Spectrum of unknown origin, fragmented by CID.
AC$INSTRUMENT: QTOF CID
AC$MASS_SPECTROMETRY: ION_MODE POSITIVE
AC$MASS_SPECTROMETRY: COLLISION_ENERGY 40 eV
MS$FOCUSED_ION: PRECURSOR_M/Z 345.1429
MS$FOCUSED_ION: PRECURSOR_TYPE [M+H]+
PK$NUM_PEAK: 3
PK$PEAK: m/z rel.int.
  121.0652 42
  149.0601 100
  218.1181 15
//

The [M+H]+ assignment implies a neutral mass of 345.1429 - 1.0073 = 344.1356 Da.
71 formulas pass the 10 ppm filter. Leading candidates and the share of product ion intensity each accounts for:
C16H19F3N2O3 +2.5 ppm, 100%
C14H16N8O3 +3.2 ppm, 100%
C18H20N2O5 -4.6 ppm, 100%
C16H19F3N2O3 and C14H16N8O3 tie on the fragments. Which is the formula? C16H19F3N2O3 (+2.5 ppm, RDBE 7).
So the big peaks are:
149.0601 C9H9O2+, loss of C7H11F3N2O
121.0652 C8H9O+, loss of C8H11F3N2O2
For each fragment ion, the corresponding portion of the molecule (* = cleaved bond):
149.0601 *Cc1ccc(C(=O)OC)cc1
121.0652 *Cc1ccc(C(*)=O)cc1
Final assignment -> methyl 4-({2-[(2,2,2-trifluoroethyl)carbamoyl]pyrrolidin-1-yl}methyl)benzoate, C16H19F3N2O3, C1CCC(C(=O)NCC(F)(F)F)N1Cc1ccc(C(=O)OC)cc1
